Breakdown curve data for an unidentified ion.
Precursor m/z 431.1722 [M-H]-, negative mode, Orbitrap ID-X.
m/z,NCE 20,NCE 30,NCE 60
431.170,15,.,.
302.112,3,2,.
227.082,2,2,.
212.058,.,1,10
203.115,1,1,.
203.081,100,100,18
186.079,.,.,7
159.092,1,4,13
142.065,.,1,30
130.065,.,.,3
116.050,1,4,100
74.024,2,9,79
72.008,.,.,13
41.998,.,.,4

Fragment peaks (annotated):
159.092 C10H11N2-, 142.065 C10H8N-, 116.050 C8H6N-, 74.024 C2H4NO2-, 72.008 C2H2NO2-
Predicted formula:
C24H24N4O4
Molecular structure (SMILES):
c1cc(OC)ccc1-c1n[nH]c(C)c1CC(=O)NC(Cc1c[nH]c2ccccc12)C(=O)O
State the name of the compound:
(2S)-3-(1H-Indol-3-YL)-2-((2-(3-(4-methoxyphenyl)-5-methyl-1H-pyrazol-4-YL)acetyl)amino)propanoic acid
